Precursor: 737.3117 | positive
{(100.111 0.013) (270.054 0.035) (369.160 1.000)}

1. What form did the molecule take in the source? [2M+H]+
2. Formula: C16H24N4O4S
3. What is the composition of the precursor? C32H49N8O8S2+
4. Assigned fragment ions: 270.054 C10H12N3O4S+
5. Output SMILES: C=C(C)CN(CC)C(=O)Cn1cnc2c(c1=O)CCN(S(C)(=O)=O)C2
6. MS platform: Bruker timsTOF Pro 2
7. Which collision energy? 20 eV
8. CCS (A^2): 259.3
